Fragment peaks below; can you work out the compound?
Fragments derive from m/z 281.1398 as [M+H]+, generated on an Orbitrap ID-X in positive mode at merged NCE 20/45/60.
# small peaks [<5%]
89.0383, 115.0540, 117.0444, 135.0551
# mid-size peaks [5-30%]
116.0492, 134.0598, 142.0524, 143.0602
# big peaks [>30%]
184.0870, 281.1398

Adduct [M+H]+ -> M = 281.1398 - 1.0073 = 280.1325 Da
Q: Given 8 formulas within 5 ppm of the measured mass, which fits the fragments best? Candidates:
C16H16N4O +0.4 ppm, 100%
C8H18ClFN8 -0.6 ppm, 18%
C8H17F5N4O +1.0 ppm, 52%
C8H20N6O3S +2.7 ppm, 52%
C13H17FN4O2 -3.7 ppm, 48%
Discriminating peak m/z 143.0602: C16H16N4O explains as C9H7N2+; C8H17F5N4O has no candidate.
Most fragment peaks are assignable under C16H16N4O, so it is kept (+0.4 ppm, RDBE 11).
Peak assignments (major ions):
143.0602 C9H7N2+, loss of C7H10N2O
142.0524 C9H6N2+, loss of C7H11N2O
135.0551 C7H7N2O+, loss of C9H10N2
The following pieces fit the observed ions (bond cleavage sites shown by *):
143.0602 *c1ccc(-n2cccn2)cc1
142.0524 *c1ccc(-n2cccn2)cc1
135.0551 *Oc1cc(CC)nc(C)n1
Solution: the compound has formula C16H16N4O and SMILES CCc1cc(Oc2ccc(-n3cccn3)cc2)nc(C)n1.
